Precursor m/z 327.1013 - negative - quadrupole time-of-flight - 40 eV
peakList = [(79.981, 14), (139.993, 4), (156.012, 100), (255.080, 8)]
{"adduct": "[M-H]-", "formula": "C14H20N2O5S", "smiles": "CC(C)CN(CCC(=O)O)C(=O)c1ccc(S(N)(=O)=O)cc1"}
